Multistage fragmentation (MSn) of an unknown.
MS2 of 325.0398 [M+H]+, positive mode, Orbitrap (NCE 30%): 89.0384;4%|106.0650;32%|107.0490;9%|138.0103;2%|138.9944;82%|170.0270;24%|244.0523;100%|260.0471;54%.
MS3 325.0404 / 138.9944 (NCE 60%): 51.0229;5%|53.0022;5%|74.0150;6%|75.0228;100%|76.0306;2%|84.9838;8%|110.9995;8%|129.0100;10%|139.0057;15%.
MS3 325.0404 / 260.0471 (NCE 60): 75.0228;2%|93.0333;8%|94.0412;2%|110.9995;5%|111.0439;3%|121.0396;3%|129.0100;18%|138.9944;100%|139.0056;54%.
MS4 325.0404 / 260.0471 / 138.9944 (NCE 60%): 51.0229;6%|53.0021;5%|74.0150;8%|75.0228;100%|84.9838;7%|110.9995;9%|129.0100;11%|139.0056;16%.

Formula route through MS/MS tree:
C14H14ClN2O3S+, minus C7H10N2O2S gives C7H4ClO+
formula	C14H13ClN2O3S
smiles	NS(=O)(=O)c1ccc(CNC(=O)c2ccccc2Cl)cc1
name	2-chloro-N-(4-sulfamoylbenzyl)benzamide
